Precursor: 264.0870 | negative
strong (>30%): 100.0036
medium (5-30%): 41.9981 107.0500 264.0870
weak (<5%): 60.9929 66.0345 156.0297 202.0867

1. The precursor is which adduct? [M-H]-
2. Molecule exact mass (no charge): 265.0950
3. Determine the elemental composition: C13H15NO5
4. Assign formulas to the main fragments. 107.0500 C7H7O-; 100.0036 C3H2NO3-; 41.9981 CNO-
5. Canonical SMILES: O=C(O)C1C(O)CCN1C(=O)OCc1ccccc1
6. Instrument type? Orbitrap ID-X
7. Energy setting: NCE 20/30/60 merged
